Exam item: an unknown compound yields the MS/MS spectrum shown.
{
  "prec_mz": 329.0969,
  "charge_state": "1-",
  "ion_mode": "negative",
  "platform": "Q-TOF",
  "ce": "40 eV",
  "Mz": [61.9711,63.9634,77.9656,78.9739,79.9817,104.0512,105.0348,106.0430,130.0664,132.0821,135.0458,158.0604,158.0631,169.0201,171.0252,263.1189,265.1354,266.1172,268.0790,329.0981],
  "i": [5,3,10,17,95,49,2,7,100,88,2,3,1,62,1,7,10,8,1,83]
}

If [M-H]- is correct, the neutral compound is 329.0969 + 1.0073 = 330.1042 Da.
Only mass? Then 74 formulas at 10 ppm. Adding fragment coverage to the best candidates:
C8H20FN6O3PS +0.8 ppm, 100%
C17H18N2O3S +1.1 ppm, 100%
C11H19N6O2PS +4.2 ppm, 100%
Rather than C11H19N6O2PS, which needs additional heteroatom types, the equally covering C17H18N2O3S is selected (+1.1 ppm, RDBE 10).
Observed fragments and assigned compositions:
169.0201 C7H7NO2S-, loss of C10H10NO
132.0821 C9H10N-, loss of C8H7NO3S
130.0664 C9H8N-, loss of C8H9NO3S
104.0512 C7H6N-, loss of C10H11NO3S
79.9817 H2NO2S-, loss of C17H15NO
78.9739 HNO2S-, loss of C17H16NO
77.9656 NO2S-, loss of C17H17NO
Fragment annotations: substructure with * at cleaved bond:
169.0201 *c1cc(C)ccc1S(N)(=O)=O
132.0821 *N1CCc2c(C)cccc21
130.0664 *N1CCc2c(C)cccc21
79.9817 *S(N)(=O)=O
On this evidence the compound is 4-methyl-2-(4-methyl-2,3-dihydro-1H-indole-1-carbonyl)benzene-1-sulfonamide (C17H18N2O3S), SMILES Cc1ccc(S(N)(=O)=O)c(C(=O)N2CCc3c(C)cccc32)c1.
